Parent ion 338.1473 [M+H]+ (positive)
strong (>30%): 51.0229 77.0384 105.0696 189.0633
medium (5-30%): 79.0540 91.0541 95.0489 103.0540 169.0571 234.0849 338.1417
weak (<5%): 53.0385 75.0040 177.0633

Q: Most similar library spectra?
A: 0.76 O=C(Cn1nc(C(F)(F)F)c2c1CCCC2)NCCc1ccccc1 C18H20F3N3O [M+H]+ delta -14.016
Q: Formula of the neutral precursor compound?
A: C17H18F3N3O
Q: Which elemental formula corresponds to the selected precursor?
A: C17H19F3N3O+
Q: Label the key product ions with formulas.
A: 234.0849 C9H11F3N3O+, 189.0633 C8H8F3N2+, 105.0696 C8H9+, 79.0540 C6H7+, 77.0384 C6H5+
Q: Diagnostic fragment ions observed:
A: 91.0541 = benzyl/tropylium; 77.0384 = phenyl
Q: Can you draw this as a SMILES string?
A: CC(NC(=O)Cn1nc(C(F)(F)F)cc1C1CC1)c1ccccc1
Q: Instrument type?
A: Orbitrap ID-X, MSn scans merged into one pseudo-MS2
Q: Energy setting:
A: merged NCE 15/20/40/60
